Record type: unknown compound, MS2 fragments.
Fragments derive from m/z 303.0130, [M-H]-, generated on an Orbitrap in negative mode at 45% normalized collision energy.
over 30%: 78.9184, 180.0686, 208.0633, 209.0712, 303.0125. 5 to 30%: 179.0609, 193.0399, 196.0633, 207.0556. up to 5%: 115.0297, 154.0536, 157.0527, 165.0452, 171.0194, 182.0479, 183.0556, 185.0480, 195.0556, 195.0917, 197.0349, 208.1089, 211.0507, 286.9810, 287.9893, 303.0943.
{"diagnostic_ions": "78.9184 = bromide", "formula": "C14H13BrN2O", "groups": "phenol; nitrile; benzene ring; aryl bromide", "smiles": "c1c(C=C(C#N)C#N)cc(C(C)(C)C)c(O)c1Br"}
